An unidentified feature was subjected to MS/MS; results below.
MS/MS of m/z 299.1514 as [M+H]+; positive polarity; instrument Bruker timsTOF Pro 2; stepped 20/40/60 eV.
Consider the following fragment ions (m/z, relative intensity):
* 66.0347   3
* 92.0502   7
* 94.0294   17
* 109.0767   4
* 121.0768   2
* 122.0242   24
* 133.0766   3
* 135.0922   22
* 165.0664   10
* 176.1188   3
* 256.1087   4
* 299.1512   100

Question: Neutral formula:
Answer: C16H18N4O2
Question: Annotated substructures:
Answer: amide; pyridine; piperazine
Question: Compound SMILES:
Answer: Cc1ccnc(N2CCN(C(=O)c3cc[nH]c(=O)c3)CC2)c1
Question: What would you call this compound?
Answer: 4-[4-(4-methylpyridin-2-yl)piperazine-1-carbonyl]-1,2-dihydropyridin-2-one
